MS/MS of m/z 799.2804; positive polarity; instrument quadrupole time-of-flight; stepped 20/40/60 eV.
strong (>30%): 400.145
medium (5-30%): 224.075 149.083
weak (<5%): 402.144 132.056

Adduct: [2M+H]+. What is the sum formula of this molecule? C19H21N5O3S. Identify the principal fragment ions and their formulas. 149.083 C7H9N4+, 132.056 C7H6N3+. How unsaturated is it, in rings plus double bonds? 12. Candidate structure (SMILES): CCS(=O)(=O)N1Cc2ccccc2CC1C(=O)NCc1nnc2ccccn12.
